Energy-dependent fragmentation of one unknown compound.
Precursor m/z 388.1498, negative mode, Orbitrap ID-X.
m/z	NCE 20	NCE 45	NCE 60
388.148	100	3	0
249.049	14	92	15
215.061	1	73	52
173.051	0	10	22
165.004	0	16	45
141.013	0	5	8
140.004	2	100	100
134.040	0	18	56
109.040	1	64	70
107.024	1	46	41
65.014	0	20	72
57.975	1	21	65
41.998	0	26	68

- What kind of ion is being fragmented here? [M-H]-
- Elemental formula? C20H24FN3O2S
- Deduced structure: O=C(Cc1cc(=O)nc(SCc2ccc(F)cc2)[nH]1)NCC1CCCCC1
